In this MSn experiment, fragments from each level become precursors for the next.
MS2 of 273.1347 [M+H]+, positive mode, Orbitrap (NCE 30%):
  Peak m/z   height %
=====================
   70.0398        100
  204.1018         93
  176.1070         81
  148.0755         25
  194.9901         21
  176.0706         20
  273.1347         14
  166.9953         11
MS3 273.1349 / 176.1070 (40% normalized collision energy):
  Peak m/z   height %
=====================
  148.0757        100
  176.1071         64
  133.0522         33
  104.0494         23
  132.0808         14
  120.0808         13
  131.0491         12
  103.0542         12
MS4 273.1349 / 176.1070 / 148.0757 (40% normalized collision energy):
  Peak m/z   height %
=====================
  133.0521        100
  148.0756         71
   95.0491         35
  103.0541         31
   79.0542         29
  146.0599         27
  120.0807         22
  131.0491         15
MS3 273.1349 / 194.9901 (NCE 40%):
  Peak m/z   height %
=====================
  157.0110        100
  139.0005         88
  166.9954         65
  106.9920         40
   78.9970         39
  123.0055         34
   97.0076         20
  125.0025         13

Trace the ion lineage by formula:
C14H17N4O2+, minus C3H3N3O gives C11H14NO+, minus C2H4 gives C9H10NO+
FORMULA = C14H16N4O2
SMILES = CC(C(=O)N1CCCc2cccc(O)c21)n1cncn1
